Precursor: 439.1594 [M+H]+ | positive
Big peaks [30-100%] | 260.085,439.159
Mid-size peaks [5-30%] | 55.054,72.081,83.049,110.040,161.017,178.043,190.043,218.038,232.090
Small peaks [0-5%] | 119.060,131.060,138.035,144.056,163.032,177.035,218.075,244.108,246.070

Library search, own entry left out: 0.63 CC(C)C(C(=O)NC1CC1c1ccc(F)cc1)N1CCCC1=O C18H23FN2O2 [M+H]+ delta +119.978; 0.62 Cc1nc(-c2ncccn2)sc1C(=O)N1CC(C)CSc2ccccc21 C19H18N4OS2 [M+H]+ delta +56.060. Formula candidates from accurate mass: C23H23FN4O2S (-1.0 ppm), C18H32ClN2O4PS (+2.8 ppm), C11H28Cl2N8O6 (+2.8 ppm), C22H28Cl2F4 (+3.9 ppm), C21H28FN2O3PS (-4.8 ppm); 121 CHNOPSFCl formulas within 5 ppm. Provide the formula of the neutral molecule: C23H23FN4O2S. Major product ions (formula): 260.085 C13H14N3OS+; 232.090 C12H14N3S+; 218.038 C10H8N3OS+; 72.081 C4H10N+; 55.054 C4H7+. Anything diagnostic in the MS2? 72.081 = valine immonium. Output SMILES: CCC(SC1=Nc2ccccc2C2=NC(C(C)C)C(=O)N12)C(=O)Nc1ccc(F)cc1. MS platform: Orbitrap ID-X, MSn scans merged into one pseudo-MS2. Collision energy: merged NCE 20/30/40/60.
